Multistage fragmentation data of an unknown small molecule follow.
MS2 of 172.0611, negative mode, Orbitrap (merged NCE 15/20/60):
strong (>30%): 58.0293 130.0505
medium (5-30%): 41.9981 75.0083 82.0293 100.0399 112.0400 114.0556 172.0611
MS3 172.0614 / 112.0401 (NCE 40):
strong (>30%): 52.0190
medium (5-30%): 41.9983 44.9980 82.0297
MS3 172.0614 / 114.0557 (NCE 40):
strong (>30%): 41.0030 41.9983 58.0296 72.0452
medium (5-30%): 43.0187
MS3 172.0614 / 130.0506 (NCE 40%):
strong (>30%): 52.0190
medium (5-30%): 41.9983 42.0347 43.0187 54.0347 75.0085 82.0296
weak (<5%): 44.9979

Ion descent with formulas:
C7H10NO4-, minus C2H4O2 gives C5H6NO2-
C7H10NO4-, minus C2H2O2 gives C5H8NO2-
C7H10NO4-, minus C2H2O gives C5H8NO3-
adduct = [M-H]-
formula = C7H11NO4
smiles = CC(=O)N1CC(OCC(=O)O)C1
